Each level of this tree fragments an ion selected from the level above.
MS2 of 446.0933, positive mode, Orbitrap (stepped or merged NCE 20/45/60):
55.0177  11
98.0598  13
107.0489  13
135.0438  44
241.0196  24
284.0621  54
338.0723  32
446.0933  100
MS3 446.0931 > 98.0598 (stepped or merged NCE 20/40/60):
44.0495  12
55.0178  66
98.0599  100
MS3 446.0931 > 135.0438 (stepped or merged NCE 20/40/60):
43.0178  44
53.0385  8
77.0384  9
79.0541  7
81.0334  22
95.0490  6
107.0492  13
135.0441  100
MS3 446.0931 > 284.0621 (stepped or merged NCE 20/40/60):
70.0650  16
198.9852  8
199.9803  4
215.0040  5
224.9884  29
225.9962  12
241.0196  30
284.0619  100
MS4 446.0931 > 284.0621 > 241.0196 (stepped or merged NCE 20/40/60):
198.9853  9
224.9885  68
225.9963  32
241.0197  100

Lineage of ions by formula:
C21H21ClN3O4S+ -(C16H13ClN2O3S)-> C5H8NO+
C21H21ClN3O4S+ -(C13H14ClN3O2S)-> C8H7O2+
C21H21ClN3O4S+ -(C9H6O3)-> C12H15ClN3OS+ -(C2H5N)-> C10H10ClN2OS+
adduct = [M+H]+
formula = C21H20ClN3O4S
smiles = COc1ccc(Cl)c2sc(N3CCN(C(=O)C4COc5ccccc5O4)CC3)nc12
